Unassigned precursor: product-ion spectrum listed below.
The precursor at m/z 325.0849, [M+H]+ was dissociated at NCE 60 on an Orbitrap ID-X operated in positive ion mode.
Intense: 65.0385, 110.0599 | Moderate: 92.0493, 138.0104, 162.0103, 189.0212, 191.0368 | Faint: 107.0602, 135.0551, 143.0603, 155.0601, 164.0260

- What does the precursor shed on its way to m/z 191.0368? C7H6N2O
- Which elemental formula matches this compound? C17H13ClN4O
- Connectivity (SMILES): O=C(NCc1ccccn1)c1ccnc(-c2ccc(Cl)cc2)n1
